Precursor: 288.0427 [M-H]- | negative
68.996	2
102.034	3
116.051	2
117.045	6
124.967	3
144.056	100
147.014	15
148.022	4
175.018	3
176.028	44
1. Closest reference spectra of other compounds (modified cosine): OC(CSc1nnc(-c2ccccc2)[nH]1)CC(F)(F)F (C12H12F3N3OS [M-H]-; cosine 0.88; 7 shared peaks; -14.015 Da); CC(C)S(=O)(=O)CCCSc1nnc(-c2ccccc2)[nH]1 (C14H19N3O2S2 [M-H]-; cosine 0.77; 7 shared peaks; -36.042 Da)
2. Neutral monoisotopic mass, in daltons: 289.0497
3. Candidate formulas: C11H10F3N3OS (+1.1 ppm), C11H13FNO5P (-5.4 ppm), C11H8ClN7O (+7.2 ppm), C7H13ClFN3O6 (+7.9 ppm); 50 CHNOPSFCl formulas within 10 ppm
4. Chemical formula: C11H10F3N3OS
5. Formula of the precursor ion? C11H9F3N3OS-
6. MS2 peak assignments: 176.028 C8H6N3S-, 144.056 C8H6N3-, 124.967 C3F3S-
7. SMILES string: OC(CSc1nnc(-c2ccccc2)[nH]1)C(F)(F)F
8. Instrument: Bruker timsTOF Pro 2
9. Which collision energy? 60 eV
10. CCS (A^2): 157.1
